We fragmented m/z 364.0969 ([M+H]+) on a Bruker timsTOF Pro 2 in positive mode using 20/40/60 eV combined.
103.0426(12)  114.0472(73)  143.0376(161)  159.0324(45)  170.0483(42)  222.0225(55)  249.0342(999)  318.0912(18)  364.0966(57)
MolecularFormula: C16H17N3O5S
Exercise: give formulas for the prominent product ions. 249.0342 C11H9N2O3S+
Propose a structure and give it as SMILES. CS(=O)(=O)c1ccccc1-n1cc(C(=O)N2CCCC2C(=O)O)cn1
